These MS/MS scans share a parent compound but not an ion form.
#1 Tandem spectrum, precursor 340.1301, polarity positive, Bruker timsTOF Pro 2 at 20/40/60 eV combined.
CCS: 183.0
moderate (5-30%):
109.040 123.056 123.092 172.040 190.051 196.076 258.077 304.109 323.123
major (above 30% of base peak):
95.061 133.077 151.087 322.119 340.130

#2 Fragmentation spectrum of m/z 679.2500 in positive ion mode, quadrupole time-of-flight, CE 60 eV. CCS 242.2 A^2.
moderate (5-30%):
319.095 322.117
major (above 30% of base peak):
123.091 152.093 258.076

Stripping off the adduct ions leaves 339.1228 from 340.1301 as [M+H]+; 339.1214 from 679.2500 as [2M+H]+.
- Which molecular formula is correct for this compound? C18H17N3O4
- Peak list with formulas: from the [M+H]+ precursor, 322.119 C18H16N3O3+, 304.109 C18H14N3O2+, 151.087 C8H11N2O+, 133.077 C8H9N2+, 95.061 C5H7N2+
- In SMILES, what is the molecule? Cn1nccc1C1OCCC1NC(=O)c1coc(=O)c2ccccc12
